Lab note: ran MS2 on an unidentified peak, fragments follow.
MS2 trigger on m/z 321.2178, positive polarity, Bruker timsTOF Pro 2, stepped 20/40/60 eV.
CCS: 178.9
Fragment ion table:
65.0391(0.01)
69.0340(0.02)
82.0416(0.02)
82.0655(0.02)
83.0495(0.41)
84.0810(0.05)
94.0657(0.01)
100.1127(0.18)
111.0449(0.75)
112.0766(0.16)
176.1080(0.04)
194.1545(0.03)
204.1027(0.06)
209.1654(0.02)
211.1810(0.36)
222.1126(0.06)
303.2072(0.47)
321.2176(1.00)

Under [M+H]+, neutral M equals 321.2178 - 1.0073 = 320.2105 Da.
Mass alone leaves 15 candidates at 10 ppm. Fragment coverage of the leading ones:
C11H28N8OS -0.5 ppm, 70%
C18H28N2O3 +1.7 ppm, 100%
C13H29ClN6O +4.3 ppm, 96%
C12H29N6O2P +4.9 ppm, 96%
C11H25FN8O2 +6.5 ppm, 98%
Rather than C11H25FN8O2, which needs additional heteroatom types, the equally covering C18H28N2O3 is selected (+1.7 ppm, RDBE 6).
MS2 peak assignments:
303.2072 C18H27N2O2+, loss of water (H2O)
222.1126 C12H16NO3+, loss of C6H13N
211.1810 C12H23N2O+, loss of C6H6O2
204.1027 C12H14NO2+, loss of C6H15NO
112.0766 C6H10NO+, loss of C12H19NO2
111.0449 C6H7O2+, loss of C12H22N2O
100.1127 C6H14N+, loss of C12H15NO3
84.0810 C5H10N+, loss of C13H19NO3; tetrahydropyridinium (piperidine type)
83.0495 C5H7O+, loss of C13H22N2O2
Putative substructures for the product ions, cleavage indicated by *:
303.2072 *Cc1ccc(CN2CCC(C(=O)N3CCCCCC3)CC2)o1
222.1126 *C(=O)C1CCN(Cc2ccc(CO)o2)CC1
211.1810 *N1CCC(C(=O)N2CCCCCC2)CC1
204.1027 *Cc1ccc(CN2CCC(C(*)=O)CC2)o1
Taken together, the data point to c1cc(CN2CCC(C(=O)N3CCCCCC3)CC2)oc1CO (C18H28N2O3).
